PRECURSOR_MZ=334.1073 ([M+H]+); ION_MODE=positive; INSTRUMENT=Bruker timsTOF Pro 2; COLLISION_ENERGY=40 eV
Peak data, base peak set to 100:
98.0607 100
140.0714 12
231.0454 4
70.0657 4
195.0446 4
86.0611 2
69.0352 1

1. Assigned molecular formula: C15H16ClN5O2
2. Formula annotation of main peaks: 231.0454 C11H8ClN4+; 140.0714 C7H10NO2+; 98.0607 C5H8NO+; 70.0657 C4H8N+
3. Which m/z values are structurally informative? 70.0657 = pyrrolinium (proline/pyrrolidine immonium)
4. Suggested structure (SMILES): O=C(CCN1CCCC1=O)Nc1cc(Cl)ccc1-n1cncn1
